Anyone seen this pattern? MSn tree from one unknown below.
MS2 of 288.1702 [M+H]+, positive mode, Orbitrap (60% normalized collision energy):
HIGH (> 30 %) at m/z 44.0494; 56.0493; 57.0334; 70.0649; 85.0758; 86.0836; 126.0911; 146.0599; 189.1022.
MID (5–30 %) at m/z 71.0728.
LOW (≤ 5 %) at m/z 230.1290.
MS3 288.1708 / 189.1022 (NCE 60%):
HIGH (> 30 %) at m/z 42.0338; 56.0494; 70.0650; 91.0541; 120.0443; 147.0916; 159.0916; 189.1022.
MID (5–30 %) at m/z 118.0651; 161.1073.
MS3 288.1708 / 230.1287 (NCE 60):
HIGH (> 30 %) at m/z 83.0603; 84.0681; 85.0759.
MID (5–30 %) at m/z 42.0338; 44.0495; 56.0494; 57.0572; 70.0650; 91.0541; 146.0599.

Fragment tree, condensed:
C16H22N3O2+, minus C5H9NO gives C11H13N2O+
C16H22N3O2+, minus C3H6O gives C13H16N3O+
1. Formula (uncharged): C16H21N3O2
2. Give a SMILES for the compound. CCC(=O)N1CCN(CCOc2ccccc2C#N)CC1
